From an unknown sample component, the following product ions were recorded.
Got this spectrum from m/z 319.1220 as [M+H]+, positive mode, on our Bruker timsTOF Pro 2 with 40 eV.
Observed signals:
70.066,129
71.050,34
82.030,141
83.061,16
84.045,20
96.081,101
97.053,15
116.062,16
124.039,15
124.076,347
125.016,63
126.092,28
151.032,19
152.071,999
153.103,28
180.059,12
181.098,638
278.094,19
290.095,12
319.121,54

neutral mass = 318.1135
precursor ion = C17H20ClN2O2+
fragments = 181.098 C9H13N2O2+, 152.071 C8H10NO2+, 124.076 C7H10NO+
diagnostic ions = 125.016 = chlorobenzyl
formula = C17H19ClN2O2
rdbe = 9
groups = amide, benzene ring, aryl chloride
smiles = CCCc1nc(C)c(C(=O)N2CC(c3cccc(Cl)c3)C2)o1
